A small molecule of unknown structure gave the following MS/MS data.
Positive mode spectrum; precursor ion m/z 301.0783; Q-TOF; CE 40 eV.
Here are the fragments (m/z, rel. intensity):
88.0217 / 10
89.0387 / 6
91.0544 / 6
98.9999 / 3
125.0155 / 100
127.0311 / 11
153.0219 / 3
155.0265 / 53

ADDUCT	[M+H]+
FORMULA	C13H17ClN2O2S
SMILES	COc1ccc(Cl)cc1CN(C)C(=O)C1CSCN1
